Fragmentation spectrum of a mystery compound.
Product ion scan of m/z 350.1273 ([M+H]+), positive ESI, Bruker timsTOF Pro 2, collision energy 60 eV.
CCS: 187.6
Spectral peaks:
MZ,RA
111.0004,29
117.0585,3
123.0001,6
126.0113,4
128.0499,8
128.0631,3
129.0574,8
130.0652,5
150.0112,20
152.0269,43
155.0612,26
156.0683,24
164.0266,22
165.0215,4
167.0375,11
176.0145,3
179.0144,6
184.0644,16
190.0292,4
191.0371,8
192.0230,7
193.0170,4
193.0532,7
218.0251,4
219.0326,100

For [M+H]+ the neutral molecule weighs 350.1273 - 1.0073 = 349.1200.
The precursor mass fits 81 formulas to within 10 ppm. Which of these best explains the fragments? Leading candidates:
C17H20ClN3O3 +2.0 ppm, 96%
C16H20N3O4P +2.5 ppm, 96%
C15H17ClFN7 -5.1 ppm, 95%
Equal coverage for C17H20ClN3O3 and C16H20N3O4P in the MS/MS; the formula we report is C17H20ClN3O3 (+2.0 ppm, RDBE 9).
How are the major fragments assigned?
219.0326 C11H8ClN2O+, loss of C6H13NO2
193.0532 C10H10ClN2+, loss of C7H11NO3
191.0371 C10H8ClN2+, loss of C7H13NO3
156.0683 C10H8N2+, loss of C7H13ClNO3
155.0612 C10H7N2+, loss of C7H14ClNO3
111.0004 C6H4Cl+, loss of C11H17N3O3
Annotated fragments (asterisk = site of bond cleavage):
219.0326 *C(=O)c1cnn(-c2cccc(Cl)c2)c1C
193.0532 *c1cnn(-c2cccc(Cl)c2)c1C
191.0371 *c1cnn(-c2cccc(Cl)c2)c1C
156.0683 *c1cccc(-n2ncc(*)c2C)c1
Correct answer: Cc1c(C(=O)NC2(CO)CCOCC2)cnn1-c1cccc(Cl)c1 with formula C17H20ClN3O3
